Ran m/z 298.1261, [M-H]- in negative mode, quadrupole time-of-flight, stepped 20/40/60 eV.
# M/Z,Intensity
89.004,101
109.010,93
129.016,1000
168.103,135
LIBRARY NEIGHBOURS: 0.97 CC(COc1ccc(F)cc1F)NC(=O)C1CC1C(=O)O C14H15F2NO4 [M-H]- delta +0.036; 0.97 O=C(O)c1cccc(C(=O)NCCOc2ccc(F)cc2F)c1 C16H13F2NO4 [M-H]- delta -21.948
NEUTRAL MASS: 299.1333
CANDIDATE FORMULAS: C15H19F2NO3 (+0.3 ppm), C10H22FN3O4S (+6.3 ppm), C13H19ClFN5 (+6.9 ppm); 27 CHNOPSFCl formulas within 10 ppm
FORMULA: C15H19F2NO3
SMILES: CCC(C(=O)O)N1CCC(Oc2ccc(F)cc2F)CC1
